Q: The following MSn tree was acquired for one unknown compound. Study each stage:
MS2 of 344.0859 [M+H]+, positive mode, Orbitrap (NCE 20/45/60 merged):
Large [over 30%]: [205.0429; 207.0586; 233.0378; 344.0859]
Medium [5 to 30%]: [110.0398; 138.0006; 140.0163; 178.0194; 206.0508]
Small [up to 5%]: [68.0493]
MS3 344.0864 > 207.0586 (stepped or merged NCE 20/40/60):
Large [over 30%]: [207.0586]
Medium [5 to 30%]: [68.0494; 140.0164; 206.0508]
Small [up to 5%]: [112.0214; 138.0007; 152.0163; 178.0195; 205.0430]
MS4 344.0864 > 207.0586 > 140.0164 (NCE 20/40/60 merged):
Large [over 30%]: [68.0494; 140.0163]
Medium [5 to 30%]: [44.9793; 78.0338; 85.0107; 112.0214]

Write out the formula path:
C17H15FN3O2S+ -(C7H4FNO)-> C10H11N2OS+
{"formula": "C17H14FN3O2S", "smiles": "Cc1c(C(=O)Nc2ccc(F)cc2)sc2nc3n(c(=O)c12)CCC3"}
